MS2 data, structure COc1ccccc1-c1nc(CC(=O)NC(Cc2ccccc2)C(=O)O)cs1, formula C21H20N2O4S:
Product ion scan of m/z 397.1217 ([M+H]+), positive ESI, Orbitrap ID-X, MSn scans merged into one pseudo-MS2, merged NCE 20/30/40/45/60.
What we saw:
strong (>30%): 70.995 204.048 [C11H10NOS+] 397.122 [C21H21N2O4S+]
medium (5-30%): 44.979 107.049 [C7H7O+] 120.081 [C8H10N+] 134.060 [C8H8NO+] 232.043 [C12H10NO2S+] 250.053 351.117 [C20H19N2O2S+]
weak (<5%): 103.054 [C8H7+] 217.019 [C11H7NO2S+]
